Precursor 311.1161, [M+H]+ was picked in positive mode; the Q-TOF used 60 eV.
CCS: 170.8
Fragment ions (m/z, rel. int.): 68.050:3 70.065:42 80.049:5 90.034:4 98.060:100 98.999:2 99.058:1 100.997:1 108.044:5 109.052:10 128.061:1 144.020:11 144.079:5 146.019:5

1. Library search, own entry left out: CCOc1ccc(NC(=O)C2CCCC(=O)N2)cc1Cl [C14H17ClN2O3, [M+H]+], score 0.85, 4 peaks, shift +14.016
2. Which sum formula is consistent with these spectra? C15H19ClN2O3
3. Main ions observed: 144.020 C6H7ClNO+, 98.060 C5H8NO+, 70.065 C4H8N+
4. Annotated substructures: amide; lactam; benzene ring; aryl chloride
5. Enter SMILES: CC(C)Oc1c(Cl)cccc1NC(=O)C1CCCC(=O)N1
